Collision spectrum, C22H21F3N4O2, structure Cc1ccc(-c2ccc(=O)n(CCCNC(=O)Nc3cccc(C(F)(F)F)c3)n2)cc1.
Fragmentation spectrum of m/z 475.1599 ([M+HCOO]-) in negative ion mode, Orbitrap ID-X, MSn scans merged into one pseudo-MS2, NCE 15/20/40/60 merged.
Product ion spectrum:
41.003|3% [C2HO-]
49.008|3%
50.003|4% [C3N-]
68.996|6% [CF3-]
74.004|4%
90.035|2% [C6H4N-]
100.019|11% [C7H2N-]
120.026|28% [C7H3FN-]
139.024|2%
140.032|4% [C7H4F2N-]
160.038|100% [C7H5F3N-]
185.072|27% [C11H9N2O-]
429.154|13% [C22H20F3N4O2-]
